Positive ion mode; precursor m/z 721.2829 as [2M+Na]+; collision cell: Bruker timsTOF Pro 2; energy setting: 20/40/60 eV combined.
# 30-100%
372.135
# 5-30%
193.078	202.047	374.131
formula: C17H23N3O3S
precursor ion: C34H46N6NaO6S2+
fragments: 372.135 C17H23N3NaO3S+
smiles: CCC(C)c1csc(N(C)C(=O)c2[nH]c(C)c(C(=O)OC)c2C)n1
